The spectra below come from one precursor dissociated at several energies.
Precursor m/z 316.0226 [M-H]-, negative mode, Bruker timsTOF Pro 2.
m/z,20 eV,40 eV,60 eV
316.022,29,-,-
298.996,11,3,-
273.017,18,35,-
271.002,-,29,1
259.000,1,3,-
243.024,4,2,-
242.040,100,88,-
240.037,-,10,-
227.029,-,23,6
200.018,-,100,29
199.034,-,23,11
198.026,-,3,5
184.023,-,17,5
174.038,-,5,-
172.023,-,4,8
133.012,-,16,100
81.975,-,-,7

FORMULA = C14H11N3O2S2
SMILES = NC(=O)CSc1nc(O)c2c(-c3ccccc3)csc2n1
